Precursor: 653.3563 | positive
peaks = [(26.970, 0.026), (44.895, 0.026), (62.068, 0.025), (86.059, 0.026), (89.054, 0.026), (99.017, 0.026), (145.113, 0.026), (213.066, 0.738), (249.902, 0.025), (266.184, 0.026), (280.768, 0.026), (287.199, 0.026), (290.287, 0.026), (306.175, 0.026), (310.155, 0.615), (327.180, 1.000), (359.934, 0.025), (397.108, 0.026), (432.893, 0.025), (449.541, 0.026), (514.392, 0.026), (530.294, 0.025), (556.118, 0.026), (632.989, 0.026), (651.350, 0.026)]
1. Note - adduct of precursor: [2M+H]+
2. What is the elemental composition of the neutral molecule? C18H22N4O2
3. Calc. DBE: 10
4. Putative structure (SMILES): CC1CC(N)CCN1C(=O)c1cccc(-c2noc(C3CC3)n2)c1
5. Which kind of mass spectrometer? Bruker timsTOF Pro 2
6. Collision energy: stepped 20/40/60 eV
7. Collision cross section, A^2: 258.4
